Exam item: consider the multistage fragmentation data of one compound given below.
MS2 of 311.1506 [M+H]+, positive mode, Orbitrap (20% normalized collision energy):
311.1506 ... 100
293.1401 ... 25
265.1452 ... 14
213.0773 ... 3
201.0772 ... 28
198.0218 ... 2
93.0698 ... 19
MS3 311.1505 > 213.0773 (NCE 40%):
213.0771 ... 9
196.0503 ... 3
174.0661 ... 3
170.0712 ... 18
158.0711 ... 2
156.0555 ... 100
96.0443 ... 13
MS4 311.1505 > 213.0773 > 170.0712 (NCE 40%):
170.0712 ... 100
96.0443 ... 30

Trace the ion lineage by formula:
C17H19N4O2+ -(C6H10O)-> C11H9N4O+ -(CHNO)-> C10H8N3+
formula	C17H18N4O2
smiles	O=C(c1ccnc(-c2ccccn2)n1)N1CCC2CCC(O)C21
